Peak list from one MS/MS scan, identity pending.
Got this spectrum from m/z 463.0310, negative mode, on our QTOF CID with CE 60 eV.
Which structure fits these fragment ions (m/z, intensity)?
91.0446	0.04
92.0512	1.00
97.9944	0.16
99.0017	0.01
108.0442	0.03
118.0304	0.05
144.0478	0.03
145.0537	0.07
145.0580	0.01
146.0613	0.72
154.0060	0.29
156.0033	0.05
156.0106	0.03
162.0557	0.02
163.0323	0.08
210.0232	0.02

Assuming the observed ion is [M-H]-, M is 463.0310 + 1.0073 = 464.0383 Da.
Accurate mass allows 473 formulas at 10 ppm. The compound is C19H17ClN4O4S2 (+0.7 ppm, 13 rings plus double bonds).
Subformula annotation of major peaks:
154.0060 C7H5ClNO-, loss of C12H11N3O3S2
146.0613 C9H8NO-, loss of C10H8ClN3O3S2
118.0304 C7H4NO-, loss of C12H12ClN3O3S2
97.9944 C3H2N2S-, loss of C16H14ClN2O4S
92.0512 C6H6N-, loss of C13H10ClN3O4S2
We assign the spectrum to 3-[(4-chlorophenyl)formamido]-N-{4-[(1,3-thiazol-2-yl)sulfamoyl]phenyl}propanamide, formula C19H17ClN4O4S2, SMILES O=C(CCNC(=O)c1ccc(Cl)cc1)Nc1ccc(S(=O)(=O)Nc2nccs2)cc1.
